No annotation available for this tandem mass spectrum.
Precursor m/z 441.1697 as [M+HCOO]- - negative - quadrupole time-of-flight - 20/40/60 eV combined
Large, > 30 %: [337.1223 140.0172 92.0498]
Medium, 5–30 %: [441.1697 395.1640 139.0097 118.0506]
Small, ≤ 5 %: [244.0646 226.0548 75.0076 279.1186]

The [M+HCOO]- assignment implies a neutral mass of 441.1697 - 44.9982 = 396.1715 Da.
Taking C19H28N2O5S from the 112 candidates at 10 ppm (-1.0 ppm error, RDBE 7).
Which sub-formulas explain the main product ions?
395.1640 C19H27N2O5S-, loss of formic acid from the adduct (CH2O2)
337.1223 C16H21N2O4S-, loss of C4H8O3
244.0646 C10H14NO4S-, loss of C10H15NO3
140.0172 C6H6NOS-, loss of C14H23NO6
139.0097 C6H5NOS-, loss of C14H24NO6
118.0506 C4H8NO3-, loss of C16H21NO4S
92.0498 C6H6N-, loss of C14H23NO7S
What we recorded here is 4-(2,3-dihydroxy-3-methylbutanoyl)-9-(phenylimino)-1-oxa-9lambda6-thia-4-azaspiro[5.5]undecan-9-one, with formula C19H28N2O5S and SMILES CC(C)(O)C(O)C(=O)N1CCOC2(CCS(=O)(=Nc3ccccc3)CC2)C1.
